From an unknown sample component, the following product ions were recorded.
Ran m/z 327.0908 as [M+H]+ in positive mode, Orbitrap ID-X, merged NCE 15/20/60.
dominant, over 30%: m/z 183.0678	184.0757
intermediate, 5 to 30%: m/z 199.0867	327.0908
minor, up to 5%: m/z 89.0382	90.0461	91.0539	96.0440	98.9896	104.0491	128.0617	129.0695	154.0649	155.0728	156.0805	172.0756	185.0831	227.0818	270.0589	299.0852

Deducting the [M+H]+ adduct from the precursor gives 327.0908 - 1.0073 = 326.0835 Da.
Taking C16H14N4O2S from the 40 candidates at 5 ppm (-0.7 ppm error, RDBE 12).
Main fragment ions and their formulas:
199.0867 C12H11N2O+, loss of C4H4N2OS
184.0757 C12H10NO+, loss of C4H5N3OS
183.0678 C12H9NO+, loss of C4H6N3OS
156.0805 C11H10N+, loss of C5H5N3O2S
96.0440 C5H6NO+, loss of C11H9N3OS
Suggested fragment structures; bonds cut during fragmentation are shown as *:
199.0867 *NCc1cccc(Oc2ccccn2)c1
184.0757 *Cc1cccc(Oc2ccccn2)c1
183.0678 *Cc1cccc(Oc2ccccn2)c1
96.0440 *Oc1ccccn1
We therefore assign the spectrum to Cc1nnsc1C(=O)NCc1cccc(Oc2ccccn2)c1, a compound of formula C16H14N4O2S.
